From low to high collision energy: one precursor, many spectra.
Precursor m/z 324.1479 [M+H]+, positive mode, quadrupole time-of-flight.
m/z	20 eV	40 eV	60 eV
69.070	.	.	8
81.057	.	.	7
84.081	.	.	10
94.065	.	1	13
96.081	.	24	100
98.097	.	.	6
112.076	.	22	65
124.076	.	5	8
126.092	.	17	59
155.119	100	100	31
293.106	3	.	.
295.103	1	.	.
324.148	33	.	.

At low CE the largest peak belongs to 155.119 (C8H15N2O+); by high CE, 96.081 (C6H10N+) is largest.
Question: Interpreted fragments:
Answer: 155.119 C8H15N2O+; 126.092 C7H12NO+; 112.076 C6H10NO+; 96.081 C6H10N+; 94.065 C6H8N+
Question: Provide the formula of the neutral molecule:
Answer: C16H22ClN3O2
Question: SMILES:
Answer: CNC(=O)C1CCN(CCC(=O)Nc2cccc(Cl)c2)CC1
